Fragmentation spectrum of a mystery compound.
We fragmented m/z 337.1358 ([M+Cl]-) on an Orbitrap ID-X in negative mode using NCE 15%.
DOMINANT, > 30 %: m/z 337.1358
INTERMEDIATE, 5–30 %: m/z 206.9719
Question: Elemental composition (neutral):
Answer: C14H26N2O3S
Question: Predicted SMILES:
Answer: CC1(C)C(C(=O)NCC2CCN(S(C)(=O)=O)C2)C1(C)C
Question: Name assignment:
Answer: N-[(1-methanesulfonylpyrrolidin-3-yl)methyl]-2,2,3,3-tetramethylcyclopropane-1-carboxamide
